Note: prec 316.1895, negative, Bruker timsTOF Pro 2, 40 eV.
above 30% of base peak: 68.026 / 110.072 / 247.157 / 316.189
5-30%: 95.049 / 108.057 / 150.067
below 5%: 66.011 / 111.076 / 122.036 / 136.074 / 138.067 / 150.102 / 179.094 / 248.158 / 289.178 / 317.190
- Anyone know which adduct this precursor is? [M-H]-
- Which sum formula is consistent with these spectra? C15H23N7O
- Give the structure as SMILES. Cc1cc(NC(=O)CN2CCCC(Cn3cncn3)C2)n(C)n1
